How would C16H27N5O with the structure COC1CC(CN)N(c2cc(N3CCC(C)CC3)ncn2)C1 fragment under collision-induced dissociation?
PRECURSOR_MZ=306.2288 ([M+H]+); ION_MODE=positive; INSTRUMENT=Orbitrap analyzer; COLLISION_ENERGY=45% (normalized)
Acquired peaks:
m/z (Th):
164.082, 193.145, 217.145, 233.140, 248.163, 257.176, 289.203, 306.229
height:
3, 2, 11, 8, 4, 15, 100, 5
label:
C8H10N3O+, C10H17N4+, C12H17N4+, C12H17N4O+, C13H20N4O+, C15H21N4+, C16H25N4O+, C16H28N5O+
